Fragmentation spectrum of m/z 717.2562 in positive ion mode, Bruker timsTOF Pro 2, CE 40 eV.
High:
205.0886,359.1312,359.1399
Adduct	[2M+H]+
Formula	C18H16F2N4O2
Fragments	359.1312 C18H17F2N4O2+
Name	2-[2-(difluoromethoxy)phenyl]-N-[3-(5-methyl-1H-1,2,4-triazol-3-yl)phenyl]acetamide
Smiles	Cc1nc(-c2cccc(NC(=O)Cc3ccccc3OC(F)F)c2)n[nH]1
